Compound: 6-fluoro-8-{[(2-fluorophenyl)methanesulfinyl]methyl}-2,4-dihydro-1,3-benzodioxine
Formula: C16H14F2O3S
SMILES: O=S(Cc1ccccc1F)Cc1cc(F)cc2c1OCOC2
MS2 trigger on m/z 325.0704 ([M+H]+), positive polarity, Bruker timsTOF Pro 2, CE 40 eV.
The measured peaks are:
strong (>30%): 137.0406 109.0450
medium (5-30%): 145.0331 145.0284
weak (<5%): 77.0403 144.0386 99.0806 121.0136 84.0552 173.0301 256.0749
CCS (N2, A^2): 238.9
